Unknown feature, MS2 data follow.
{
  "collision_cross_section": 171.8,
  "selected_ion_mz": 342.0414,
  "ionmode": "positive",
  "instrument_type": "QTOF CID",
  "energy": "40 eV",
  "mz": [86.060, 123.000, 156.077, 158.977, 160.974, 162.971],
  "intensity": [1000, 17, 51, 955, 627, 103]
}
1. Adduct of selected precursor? [M+H]+
2. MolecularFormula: C14H13Cl2N3O3
3. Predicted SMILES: O=C(Cc1ccc(Cl)cc1Cl)N1CCOCC1c1ncon1
